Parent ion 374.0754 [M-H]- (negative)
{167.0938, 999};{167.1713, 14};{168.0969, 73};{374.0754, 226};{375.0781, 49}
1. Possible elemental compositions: C16H14F5N3S (-0.5 ppm), C16H17N5O2S2 (+0.8 ppm), C12H23ClNO8P (-6.1 ppm); 140 CHNOPSFCl formulas within 10 ppm
2. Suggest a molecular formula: C16H17N5O2S2
3. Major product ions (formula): 167.0938 C7H11N4O-
4. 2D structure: c1(C2CCN(C(=O)Cc3csc(-c4cccs4)n3)CC2)nc(=O)[nH][nH]1
5. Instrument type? Bruker timsTOF Pro 2
6. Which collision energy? stepped 20/40/60 eV
7. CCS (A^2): 188.5
